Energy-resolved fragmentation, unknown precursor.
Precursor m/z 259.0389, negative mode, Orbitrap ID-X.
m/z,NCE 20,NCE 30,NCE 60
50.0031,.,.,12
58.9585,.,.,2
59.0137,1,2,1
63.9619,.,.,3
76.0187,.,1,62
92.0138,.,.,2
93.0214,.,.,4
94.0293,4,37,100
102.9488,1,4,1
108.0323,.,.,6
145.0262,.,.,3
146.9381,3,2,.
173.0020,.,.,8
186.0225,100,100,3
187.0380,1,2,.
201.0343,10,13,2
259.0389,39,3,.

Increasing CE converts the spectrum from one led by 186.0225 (C7H8NO3S-) to one led by 94.0293 (C5H4NO-).
Which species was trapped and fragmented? [M-H]-. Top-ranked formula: C9H12N2O5S. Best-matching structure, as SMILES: CCOc1ccc(S(=O)(=O)NCC(=O)O)cn1.
